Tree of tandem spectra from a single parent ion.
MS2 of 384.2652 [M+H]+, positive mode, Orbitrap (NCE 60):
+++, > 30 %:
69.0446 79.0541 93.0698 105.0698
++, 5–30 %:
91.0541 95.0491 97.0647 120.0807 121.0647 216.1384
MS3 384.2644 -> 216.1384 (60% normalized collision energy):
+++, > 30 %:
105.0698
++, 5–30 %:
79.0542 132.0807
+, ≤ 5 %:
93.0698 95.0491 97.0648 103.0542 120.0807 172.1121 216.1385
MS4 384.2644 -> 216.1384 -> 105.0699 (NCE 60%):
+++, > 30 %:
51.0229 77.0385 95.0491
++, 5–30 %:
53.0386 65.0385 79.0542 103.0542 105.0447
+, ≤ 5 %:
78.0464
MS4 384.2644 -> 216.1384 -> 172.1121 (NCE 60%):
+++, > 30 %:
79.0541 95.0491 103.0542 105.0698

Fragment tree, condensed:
C23H34N3O2+ -(C9H16N2O)-> C14H18NO+ -(C6H9NO)-> C8H9+
C23H34N3O2+ -(C9H16N2O)-> C14H18NO+ -(C2H4O)-> C12H14N+
formula: C23H33N3O2
smiles: OC1CC(Cn2cccn2)CC1NCc1ccccc1COC1CCCCC1
